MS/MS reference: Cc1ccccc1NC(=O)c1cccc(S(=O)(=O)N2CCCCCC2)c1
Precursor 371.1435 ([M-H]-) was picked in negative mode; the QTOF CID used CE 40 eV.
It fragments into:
(139.992,5%)
(162.059,100%)
(209.086,10%)
(238.091,33%)
(371.145,33%)
Collision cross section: 198.7
